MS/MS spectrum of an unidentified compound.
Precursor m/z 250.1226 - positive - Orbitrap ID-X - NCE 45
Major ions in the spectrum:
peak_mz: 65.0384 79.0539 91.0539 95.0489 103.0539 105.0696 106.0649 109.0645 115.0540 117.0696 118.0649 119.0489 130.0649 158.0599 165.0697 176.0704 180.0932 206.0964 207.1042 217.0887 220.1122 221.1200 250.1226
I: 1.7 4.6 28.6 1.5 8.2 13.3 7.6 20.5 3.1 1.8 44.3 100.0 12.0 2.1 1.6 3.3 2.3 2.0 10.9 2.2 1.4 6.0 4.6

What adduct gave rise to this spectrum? [M+H]+. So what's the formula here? C17H15NO. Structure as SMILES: Cc1ccc(-c2cc(-c3ccc(C)cc3)on2)cc1. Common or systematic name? 3,5-bis(4-methylphenyl)isoxazole.
